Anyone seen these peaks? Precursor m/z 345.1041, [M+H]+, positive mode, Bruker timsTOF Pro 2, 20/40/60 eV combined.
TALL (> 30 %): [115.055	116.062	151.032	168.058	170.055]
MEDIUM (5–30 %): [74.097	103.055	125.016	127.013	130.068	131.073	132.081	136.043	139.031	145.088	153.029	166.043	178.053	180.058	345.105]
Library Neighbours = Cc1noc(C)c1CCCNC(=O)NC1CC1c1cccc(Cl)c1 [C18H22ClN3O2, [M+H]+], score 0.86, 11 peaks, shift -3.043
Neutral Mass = 344.0961
Formula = C15H21ClN2O3S
Fragments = 178.053 C6H12NO3S+; 168.058 C9H11ClN+; 151.032 C9H8Cl+; 136.043 C4H10NO2S+; 125.016 C7H6Cl+; 116.062 C9H8+; 115.055 C9H7+; 74.097 C4H12N+
Smiles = CCN(CC)S(=O)(=O)CC(=O)NC1CC1c1cccc(Cl)c1
